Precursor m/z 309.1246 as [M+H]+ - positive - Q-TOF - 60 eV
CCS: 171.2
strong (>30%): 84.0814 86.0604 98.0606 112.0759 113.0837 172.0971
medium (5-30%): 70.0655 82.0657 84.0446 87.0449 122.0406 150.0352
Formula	C15H17FN2O4
Smiles	COC(=O)C1CN(Cc2nc3cc(F)ccc3o2)CC(C)O1
